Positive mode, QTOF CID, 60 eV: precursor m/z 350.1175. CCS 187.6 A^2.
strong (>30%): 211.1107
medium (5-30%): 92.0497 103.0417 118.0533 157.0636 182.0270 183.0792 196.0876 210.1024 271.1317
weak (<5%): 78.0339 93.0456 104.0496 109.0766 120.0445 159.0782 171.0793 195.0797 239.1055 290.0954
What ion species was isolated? [M+H]+
Which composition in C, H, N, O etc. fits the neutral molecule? C16H19N3O4S
Which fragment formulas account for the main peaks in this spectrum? 290.0954 C14H16N3O2S+, 271.1317 C15H17N3O2+, 210.1024 C13H12N3+, 196.0876 C12H10N3+, 118.0533 C7H6N2+, 93.0456 C5H5N2+
Candidate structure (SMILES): COC(=O)C1CCc2nnc(-c3ccc(S(C)(=O)=O)cc3)n2CC1
